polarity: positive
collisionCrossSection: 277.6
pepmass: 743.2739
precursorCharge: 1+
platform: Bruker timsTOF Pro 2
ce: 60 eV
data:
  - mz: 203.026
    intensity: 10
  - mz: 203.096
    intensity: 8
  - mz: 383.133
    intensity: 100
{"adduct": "[2M+Na]+", "formula": "C18H21FN4OS"}
